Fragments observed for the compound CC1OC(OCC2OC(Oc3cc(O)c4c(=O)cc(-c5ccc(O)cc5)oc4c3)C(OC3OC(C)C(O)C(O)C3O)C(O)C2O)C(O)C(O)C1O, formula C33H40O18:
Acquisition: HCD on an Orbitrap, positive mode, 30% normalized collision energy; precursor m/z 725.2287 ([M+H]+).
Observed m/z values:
[71.049/6, 85.028/8, 129.054/3, 271.060/100]
